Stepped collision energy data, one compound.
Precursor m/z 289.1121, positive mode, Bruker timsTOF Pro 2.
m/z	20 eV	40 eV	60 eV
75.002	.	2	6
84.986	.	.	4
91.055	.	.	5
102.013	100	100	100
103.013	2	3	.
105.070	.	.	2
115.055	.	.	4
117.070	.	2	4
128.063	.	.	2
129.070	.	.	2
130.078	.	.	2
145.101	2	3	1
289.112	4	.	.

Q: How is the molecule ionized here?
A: [M+H]+
Q: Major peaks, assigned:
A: 102.013 C2H4N3S+
Q: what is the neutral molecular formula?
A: C14H16N4OS
Q: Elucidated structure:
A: O=C(NCC1CCCc2ccccc21)Nc1nncs1
